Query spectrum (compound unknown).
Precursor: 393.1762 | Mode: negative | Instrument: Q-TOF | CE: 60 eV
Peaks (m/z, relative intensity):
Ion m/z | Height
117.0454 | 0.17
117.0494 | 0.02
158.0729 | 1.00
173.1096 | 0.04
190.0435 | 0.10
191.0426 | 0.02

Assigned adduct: [M-H]-. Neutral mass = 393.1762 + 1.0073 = 394.1835 Da.
92 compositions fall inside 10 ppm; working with C22H26N4OS (+1.9 ppm; RDBE 12).
Main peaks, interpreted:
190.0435 C9H8N3S-, loss of C13H17NO
158.0729 C9H8N3-, loss of C13H17NOS
Fragments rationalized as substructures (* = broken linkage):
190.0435 *Sc1nnc(C)n1-c1ccccc1
158.0729 *c1nnc(C)n1-c1ccccc1
Answer: C22H26N4OS, CCC(C)c1ccccc1NC(=O)C(C)Sc1nnc(C)n1-c1ccccc1
